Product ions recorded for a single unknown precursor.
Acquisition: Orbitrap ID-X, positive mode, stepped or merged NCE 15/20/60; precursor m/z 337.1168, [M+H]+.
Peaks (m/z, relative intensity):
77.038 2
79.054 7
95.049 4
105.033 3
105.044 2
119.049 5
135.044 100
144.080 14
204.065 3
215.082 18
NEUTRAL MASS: 336.1110
FORMULA: C19H16N2O4
RDBE: 13
GROUPS: amide; benzene ring
SMILES: Cc1ccc(-c2cc(C(=O)NCc3ccc4c(c3)OCO4)no2)cc1
